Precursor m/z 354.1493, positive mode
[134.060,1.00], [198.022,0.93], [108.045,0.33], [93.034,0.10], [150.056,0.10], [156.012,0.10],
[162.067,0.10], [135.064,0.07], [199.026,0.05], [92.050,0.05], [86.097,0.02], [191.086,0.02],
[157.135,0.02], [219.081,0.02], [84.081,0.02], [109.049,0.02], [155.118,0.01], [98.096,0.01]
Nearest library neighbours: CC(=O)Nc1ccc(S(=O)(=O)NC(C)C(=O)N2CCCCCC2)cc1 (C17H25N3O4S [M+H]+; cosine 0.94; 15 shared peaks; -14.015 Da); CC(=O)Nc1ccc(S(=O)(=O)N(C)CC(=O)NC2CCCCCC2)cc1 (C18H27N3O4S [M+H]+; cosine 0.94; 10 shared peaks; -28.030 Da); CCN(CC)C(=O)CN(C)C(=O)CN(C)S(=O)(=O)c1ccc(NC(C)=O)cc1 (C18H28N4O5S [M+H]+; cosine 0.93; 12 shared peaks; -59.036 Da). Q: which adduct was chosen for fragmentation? [M+H]+. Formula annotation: C16H23N3O4S. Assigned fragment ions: 198.022 C8H8NO3S+, 134.060 C8H8NO+, 108.045 C6H6NO+. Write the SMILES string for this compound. CC(=O)Nc1ccc(S(=O)(=O)N(C)CC(=O)N2CCCCC2)cc1. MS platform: Bruker timsTOF Pro 2. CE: 40 eV. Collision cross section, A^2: 185.9.
